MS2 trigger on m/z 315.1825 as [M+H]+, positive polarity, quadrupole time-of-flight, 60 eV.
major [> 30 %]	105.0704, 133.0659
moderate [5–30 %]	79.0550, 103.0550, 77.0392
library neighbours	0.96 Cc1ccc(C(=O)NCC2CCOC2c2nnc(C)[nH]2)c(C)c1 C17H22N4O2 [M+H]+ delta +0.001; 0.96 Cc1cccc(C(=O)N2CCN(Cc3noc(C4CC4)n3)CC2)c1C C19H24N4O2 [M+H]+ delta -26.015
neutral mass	314.1743
formula	C17H22N4O2
diagnostic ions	77.0392 = phenyl
name	3-[(2S,4R)-1-(2,4-dimethylbenzoyl)-4-methoxypyrrolidin-2-yl]-4-methyl-4H-1,2,4-triazole
smiles	c1c(C)ccc(C(=O)N2CC(OC)CC2c2nncn2C)c1C
